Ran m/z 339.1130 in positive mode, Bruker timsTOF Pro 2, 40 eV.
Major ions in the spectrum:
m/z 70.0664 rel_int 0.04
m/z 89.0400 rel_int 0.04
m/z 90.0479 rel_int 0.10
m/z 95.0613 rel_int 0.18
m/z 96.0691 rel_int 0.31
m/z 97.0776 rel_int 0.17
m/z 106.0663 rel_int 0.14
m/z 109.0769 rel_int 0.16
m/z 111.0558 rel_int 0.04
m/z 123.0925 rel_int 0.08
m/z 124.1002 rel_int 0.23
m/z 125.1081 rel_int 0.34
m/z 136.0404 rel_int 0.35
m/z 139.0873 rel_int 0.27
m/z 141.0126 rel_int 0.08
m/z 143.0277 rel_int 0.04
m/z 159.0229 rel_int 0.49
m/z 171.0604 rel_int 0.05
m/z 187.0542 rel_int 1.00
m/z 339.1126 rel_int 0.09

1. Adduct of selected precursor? [M+H]+
2. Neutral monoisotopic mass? 338.1049
3. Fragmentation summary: 187.0542 C7H11N2O2S+; 136.0404 C7H6NO2+; 125.1081 C7H13N2+; 124.1002 C7H12N2+; 109.0769 C6H9N2+; 97.0776 C5H9N2+; 96.0691 C5H8N2+; 95.0613 C5H7N2+
4. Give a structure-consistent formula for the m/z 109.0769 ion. C6H9N2+
5. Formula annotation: C14H18N4O4S
6. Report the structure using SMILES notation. c1ccc([N+](=O)[O-])cc1CNS(=O)(=O)c1c(C)nn(CC)c1C
